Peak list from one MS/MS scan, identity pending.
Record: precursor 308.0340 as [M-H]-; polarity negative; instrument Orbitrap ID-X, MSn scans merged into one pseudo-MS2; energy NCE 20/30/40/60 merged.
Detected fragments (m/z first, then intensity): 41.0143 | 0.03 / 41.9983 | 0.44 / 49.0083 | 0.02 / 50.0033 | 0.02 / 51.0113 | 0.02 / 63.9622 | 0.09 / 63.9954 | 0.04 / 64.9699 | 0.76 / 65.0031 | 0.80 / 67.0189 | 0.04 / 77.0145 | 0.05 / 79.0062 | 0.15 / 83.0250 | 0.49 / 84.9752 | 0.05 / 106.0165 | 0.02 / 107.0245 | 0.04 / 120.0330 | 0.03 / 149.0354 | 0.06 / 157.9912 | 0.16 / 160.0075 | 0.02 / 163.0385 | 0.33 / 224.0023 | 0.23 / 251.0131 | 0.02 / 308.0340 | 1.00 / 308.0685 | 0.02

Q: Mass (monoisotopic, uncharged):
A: 309.0419
Q: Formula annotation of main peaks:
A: 224.0023 C9H6NO4S-; 157.9912 C5H4NO3S-; 149.0354 C7H5N2O2-; 84.9752 C3HOS-; 83.0250 C3H3N2O-; 65.0031 C4HO-; 64.9699 HO2S-; 63.9622 O2S-
Q: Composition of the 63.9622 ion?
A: O2S-
Q: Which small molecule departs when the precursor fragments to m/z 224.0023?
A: C3H4N2O
Q: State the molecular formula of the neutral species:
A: C12H11N3O5S
Q: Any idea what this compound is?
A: N-[(FURAN-2-YL)METHYL]-5-(5-METHYL-1,3,4-OXADIAZOL-2-YL)FURAN-2-SULFONAMIDE
Q: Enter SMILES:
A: Cc1nnc(-c2ccc(S(=O)(=O)NCc3ccco3)o2)o1
